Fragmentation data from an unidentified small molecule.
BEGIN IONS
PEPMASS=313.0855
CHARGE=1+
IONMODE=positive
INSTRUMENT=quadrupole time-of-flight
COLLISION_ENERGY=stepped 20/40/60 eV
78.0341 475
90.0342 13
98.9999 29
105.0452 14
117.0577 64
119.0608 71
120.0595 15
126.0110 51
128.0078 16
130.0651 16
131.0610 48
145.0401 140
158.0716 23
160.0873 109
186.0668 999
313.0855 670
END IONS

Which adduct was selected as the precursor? [M+H]+
What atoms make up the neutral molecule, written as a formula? C16H13ClN4O
Q: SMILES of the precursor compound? Cc1c(C(=O)Nc2ccccc2Cl)cnn1-c1ccccn1
